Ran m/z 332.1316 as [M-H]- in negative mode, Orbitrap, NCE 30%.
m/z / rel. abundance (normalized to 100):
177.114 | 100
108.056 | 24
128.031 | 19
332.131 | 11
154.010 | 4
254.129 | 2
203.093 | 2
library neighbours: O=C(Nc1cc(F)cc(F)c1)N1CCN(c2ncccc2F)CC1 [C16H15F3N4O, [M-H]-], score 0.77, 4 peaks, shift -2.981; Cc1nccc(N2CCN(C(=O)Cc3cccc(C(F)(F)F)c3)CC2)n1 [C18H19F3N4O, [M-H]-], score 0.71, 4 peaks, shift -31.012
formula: C16H17F2N5O
fragments: 177.114 C9H13N4-; 128.031 C6H4F2N-; 108.056 C5H6N3-
smiles: c1(C)ccc(N2CCN(C(=O)Nc3cc(F)cc(F)c3)CC2)nn1
